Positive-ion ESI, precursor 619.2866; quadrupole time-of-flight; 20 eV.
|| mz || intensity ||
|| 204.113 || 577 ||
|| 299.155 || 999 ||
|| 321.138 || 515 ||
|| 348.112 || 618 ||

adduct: [2M+Na]+
formula: C15H20F2N2O2
precursor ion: C30H40F4N4NaO4+
fragments: 321.138 C15H20F2N2NaO2+
